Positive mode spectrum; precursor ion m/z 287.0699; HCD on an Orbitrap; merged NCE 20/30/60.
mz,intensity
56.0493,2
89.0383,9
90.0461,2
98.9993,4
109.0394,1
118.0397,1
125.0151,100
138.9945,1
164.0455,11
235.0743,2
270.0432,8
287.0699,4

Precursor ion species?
[M+H]+
Empirical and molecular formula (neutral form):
C14H11ClN4O
Proposed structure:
O=C(NCc1cccc(Cl)c1)c1cc2ncccn2n1
